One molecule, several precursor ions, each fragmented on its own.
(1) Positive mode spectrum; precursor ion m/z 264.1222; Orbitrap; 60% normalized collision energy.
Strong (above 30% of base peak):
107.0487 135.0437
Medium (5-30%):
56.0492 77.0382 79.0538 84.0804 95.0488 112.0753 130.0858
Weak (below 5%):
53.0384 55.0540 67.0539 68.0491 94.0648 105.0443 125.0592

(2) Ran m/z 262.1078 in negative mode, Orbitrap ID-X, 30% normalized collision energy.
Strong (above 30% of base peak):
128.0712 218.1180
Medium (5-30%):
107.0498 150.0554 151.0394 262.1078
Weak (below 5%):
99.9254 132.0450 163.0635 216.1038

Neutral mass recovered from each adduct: 263.1149 from 264.1222 as [M+H]+, 263.1151 from 262.1078 as [M-H]-.
Formula: C14H17NO4
Fragments: from the [M-H]- precursor, 218.1180 C13H16NO2-; 150.0554 C8H8NO2-; 128.0712 C6H10NO2-; 107.0498 C7H7O-
Name: 1-(2-hydroxy-5-methylbenzoyl)piperidine-4-carboxylic acid
Smiles: Cc1ccc(O)c(C(=O)N2CCC(C(=O)O)CC2)c1
